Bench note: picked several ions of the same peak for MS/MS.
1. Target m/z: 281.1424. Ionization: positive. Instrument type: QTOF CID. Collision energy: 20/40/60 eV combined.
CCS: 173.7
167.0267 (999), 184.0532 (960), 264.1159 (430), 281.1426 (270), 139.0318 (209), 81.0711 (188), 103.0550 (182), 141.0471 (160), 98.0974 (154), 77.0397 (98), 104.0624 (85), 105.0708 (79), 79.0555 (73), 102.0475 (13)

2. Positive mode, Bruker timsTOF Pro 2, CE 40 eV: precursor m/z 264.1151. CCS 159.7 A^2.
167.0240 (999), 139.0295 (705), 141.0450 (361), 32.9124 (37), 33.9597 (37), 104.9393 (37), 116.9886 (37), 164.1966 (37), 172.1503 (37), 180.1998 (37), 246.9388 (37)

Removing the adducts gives 280.1351 from 281.1424 as [M+H]+; 280.1344 from 264.1151 as [M+H-NH3]+.
formula: C15H21ClN2O
fragments: from the [M+H-NH3]+ precursor, 167.0240 C9H8ClO+, 141.0450 C8H10Cl+, 139.0295 C8H8Cl+
smiles: Cc1cc(Cl)c(C(=O)NC2CCC(CN)C2)cc1C
name: N-[3-(aminomethyl)cyclopentyl]-2-chloro-4,5-dimethylbenzamide
